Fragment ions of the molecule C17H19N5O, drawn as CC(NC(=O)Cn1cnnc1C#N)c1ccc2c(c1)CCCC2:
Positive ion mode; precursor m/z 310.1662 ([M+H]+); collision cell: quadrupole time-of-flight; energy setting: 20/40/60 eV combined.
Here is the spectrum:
strong (>30%): 117.0703 [C9H9+] 159.1178 [C12H15+]
medium (5-30%): 91.0545 [C7H7+] 115.0547 [C9H7+] 131.0862 [C10H11+] 310.1675 [C17H20N5O+]
weak (<5%): 129.0703 [C10H9+] 130.0780 [C10H10+]
CCS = 189.2
